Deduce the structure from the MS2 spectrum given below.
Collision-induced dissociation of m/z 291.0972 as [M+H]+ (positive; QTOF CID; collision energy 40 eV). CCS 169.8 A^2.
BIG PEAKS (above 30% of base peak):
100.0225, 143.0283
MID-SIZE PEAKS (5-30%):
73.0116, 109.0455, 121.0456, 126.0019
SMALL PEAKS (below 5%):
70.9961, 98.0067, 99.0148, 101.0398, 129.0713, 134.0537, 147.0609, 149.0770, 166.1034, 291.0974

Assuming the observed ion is [M+H]+, M is 291.0972 - 1.0073 = 290.0899 Da.
44 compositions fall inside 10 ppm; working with C15H15FN2OS (+3.5 ppm; RDBE 9).
Here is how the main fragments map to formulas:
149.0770 C10H10F+, loss of C5H6N2OS
126.0019 C5H4NOS+, loss of C10H12FN
121.0456 C8H6F+, loss of C7H10N2OS
109.0455 C7H6F+, loss of C8H10N2OS; fluorobenzyl
We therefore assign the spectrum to Cc1ncsc1C(=O)NCC1(c2ccc(F)cc2)CC1, a compound of formula C15H15FN2OS.
